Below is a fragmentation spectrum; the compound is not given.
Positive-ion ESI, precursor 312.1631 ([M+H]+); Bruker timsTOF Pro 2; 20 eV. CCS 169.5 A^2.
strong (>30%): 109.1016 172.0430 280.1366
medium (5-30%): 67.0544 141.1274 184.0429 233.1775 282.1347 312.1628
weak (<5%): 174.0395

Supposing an [M+H]+ ion, M works out to 312.1631 - 1.0073 = 311.1558 Da.
Taking C16H25NO3S from the 25 candidates at 10 ppm (+1.0 ppm error, RDBE 5).
Main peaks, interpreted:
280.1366 C15H22NO2S+, loss of methanol (CH4O)
233.1775 C15H23NO+, loss of CH3O2S
184.0429 C8H10NO2S+, loss of C8H16O
172.0430 C7H10NO2S+, loss of C9H16O
141.1274 C9H17O+, loss of C7H9NO2S
109.1016 C8H13+, loss of C8H13NO3S
67.0544 C5H7+, loss of C11H19NO3S
Likely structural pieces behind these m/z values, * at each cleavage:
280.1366 *CCC1(CNc2ccccc2S(C)(=O)=O)CCCC1
233.1775 *c1ccccc1NCC1(CCOC)CCCC1
184.0429 *CNc1ccccc1S(C)(=O)=O
172.0430 *Nc1ccccc1S(C)(=O)=O
Solution: 2-methanesulfonyl-N-{[1-(2-methoxyethyl)cyclopentyl]methyl}aniline (C16H25NO3S), SMILES COCCC1(CNc2ccccc2S(C)(=O)=O)CCCC1.
